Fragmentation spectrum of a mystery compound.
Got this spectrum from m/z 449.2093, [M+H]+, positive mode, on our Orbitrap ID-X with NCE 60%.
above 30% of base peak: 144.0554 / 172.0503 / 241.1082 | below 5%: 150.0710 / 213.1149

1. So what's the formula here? C24H25FN6O2
2. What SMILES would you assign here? CC(C)c1nnc2c(=O)n(CC(=O)N3CCN(c4ccc(F)cc4)CC3)c3ccccc3n12
